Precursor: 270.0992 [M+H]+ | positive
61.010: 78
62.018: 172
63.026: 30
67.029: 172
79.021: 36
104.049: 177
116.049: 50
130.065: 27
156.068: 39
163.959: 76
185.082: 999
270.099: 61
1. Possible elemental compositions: C13H11N5O2 (+2.4 ppm), C13H19NOS2 (+4.2 ppm), C10H15ClF3N3 (+4.7 ppm); 10 CHNOPSFCl formulas within 5 ppm
2. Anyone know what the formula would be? C13H11N5O2
3. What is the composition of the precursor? C13H12N5O2+
4. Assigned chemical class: Pyrimidines and pyrimidine derivatives
5. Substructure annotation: benzene ring; pyrimidine
6. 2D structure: n1c(-c2ccccc2)nc2c(=O)n(C)c(=O)nc-2n1C
7. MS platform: Orbitrap ID-X
8. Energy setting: 45% (normalized)
